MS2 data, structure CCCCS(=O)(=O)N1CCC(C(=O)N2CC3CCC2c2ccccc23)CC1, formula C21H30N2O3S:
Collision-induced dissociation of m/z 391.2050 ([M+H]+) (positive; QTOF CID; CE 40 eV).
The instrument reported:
strong (>30%): 143.086 [C11H11+] 150.059 [C5H12NO2S+] 204.106 [C9H18NO2S+] 84.081 [C5H10N+]
medium (5-30%): 128.063 [C10H8+] 160.113 [C11H14N+] 148.043 [C5H10NO2S+] 232.101 [C10H18NO3S+] 82.065 [C5H8N+]
weak (<5%): 112.076 [C6H10NO+] 152.056 206.102 112.022 [C5H6NS+] 127.055 [C10H7+] 391.205 [C21H31N2O3S+] 115.054 [C9H7+]
